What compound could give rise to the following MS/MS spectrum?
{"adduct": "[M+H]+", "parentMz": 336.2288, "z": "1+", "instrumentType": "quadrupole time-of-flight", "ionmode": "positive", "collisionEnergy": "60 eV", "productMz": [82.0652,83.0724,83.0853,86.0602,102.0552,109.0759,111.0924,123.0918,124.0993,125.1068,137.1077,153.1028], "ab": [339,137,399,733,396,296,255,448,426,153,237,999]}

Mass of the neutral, [M+H]+ basis: 336.2288 - 1.0073 = 335.2215 Da
Considering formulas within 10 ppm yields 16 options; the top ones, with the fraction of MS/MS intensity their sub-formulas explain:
C18H29N3O3 +1.9 ppm, 100%
C12H30N7O2P +5.0 ppm, 100%
C11H26FN9O2 +6.5 ppm, 100%
Tied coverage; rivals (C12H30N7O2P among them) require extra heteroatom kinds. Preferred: C18H29N3O3, +1.9 ppm, RDBE 6.
Peak-by-peak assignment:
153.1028 C8H13N2O+, loss of C10H17NO2
124.0993 C7H12N2+, loss of C11H18NO3
123.0918 C7H11N2+, loss of C11H19NO3
86.0602 C4H8NO+, loss of C14H22N2O2
83.0853 C6H11+, loss of C12H19N3O3
Assign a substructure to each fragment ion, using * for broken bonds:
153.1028 *OCC(*)c1c(C)nn(C)c1C
124.0993 *C(*)c1c(C)nn(C)c1C
123.0918 *C(*)c1c(C)nn(C)c1C
86.0602 *C1COCCN1*
Best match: Cc1nn(C)c(C)c1C1COCCN1C(=O)COC1CCCCC1 [C18H29N3O3]
